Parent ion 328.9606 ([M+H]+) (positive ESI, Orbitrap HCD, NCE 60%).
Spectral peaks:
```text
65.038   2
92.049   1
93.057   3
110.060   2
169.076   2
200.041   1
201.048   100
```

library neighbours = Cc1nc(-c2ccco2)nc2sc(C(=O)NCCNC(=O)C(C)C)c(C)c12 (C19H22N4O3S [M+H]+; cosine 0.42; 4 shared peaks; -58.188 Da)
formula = C11H9IN2S
fragments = 201.048 C11H9N2S+
smiles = Cc1ccc(Sc2ncccc2I)nc1
